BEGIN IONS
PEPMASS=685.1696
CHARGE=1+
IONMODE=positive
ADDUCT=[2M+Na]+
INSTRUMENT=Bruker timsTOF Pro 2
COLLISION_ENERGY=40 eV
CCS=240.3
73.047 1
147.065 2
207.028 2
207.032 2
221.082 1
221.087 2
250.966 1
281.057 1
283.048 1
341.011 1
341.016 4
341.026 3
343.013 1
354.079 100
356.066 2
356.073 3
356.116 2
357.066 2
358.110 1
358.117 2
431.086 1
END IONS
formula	C15H14FN5OS
groups	amide, thioether, benzene ring, imidazole, pyrimidine, aryl fluoride
smiles	Cc1ccc(F)cc1NC(=O)C(C)Sc1ncnc2[nH]cnc12
